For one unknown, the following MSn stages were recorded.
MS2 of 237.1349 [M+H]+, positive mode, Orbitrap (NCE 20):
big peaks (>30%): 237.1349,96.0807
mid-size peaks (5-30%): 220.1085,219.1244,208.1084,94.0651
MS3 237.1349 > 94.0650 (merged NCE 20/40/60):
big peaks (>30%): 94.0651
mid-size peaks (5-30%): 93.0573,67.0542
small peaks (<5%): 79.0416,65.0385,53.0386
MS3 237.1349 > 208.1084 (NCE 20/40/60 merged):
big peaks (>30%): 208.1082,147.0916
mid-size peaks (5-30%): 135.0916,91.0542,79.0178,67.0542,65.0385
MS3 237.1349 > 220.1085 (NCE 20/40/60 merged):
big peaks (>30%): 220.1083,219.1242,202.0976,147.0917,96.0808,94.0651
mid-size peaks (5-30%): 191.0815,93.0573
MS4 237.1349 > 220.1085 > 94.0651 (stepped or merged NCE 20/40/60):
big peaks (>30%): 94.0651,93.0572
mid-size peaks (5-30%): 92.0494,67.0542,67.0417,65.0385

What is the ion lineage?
C11H17N4O2+ -(C5H9N3O2)-> C6H8N+
C11H17N4O2+ -(CH3N)-> C10H14N3O2+
C11H17N4O2+ -(H3N)-> C11H14N3O2+ -(C5H6N2O2)-> C6H8N+
formula	C11H16N4O2
smiles	C12(CCNCC1)Cn1nc(C(N)=O)cc1CO2
